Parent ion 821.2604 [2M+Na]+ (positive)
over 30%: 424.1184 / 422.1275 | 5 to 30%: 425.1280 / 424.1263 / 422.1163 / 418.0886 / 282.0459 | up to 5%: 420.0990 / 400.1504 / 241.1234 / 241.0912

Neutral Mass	399.1350
Formula	C21H22ClN3O3
Precursor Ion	C42H44Cl2N6NaO6+
Rdbe	12
Instrument	Bruker timsTOF Pro 2
Collision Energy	40 eV
Ccs	262.8
